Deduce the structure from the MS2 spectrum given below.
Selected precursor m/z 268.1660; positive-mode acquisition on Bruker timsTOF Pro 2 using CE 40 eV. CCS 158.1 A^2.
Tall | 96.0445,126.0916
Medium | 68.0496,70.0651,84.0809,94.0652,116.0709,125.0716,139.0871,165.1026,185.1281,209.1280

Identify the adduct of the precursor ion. [M+H]+. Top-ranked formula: C13H21N3O3. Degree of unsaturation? 5. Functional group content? amide, tertiary amine. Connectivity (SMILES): CC(=O)NCC1CN(Cc2cc(C)no2)CCCO1.
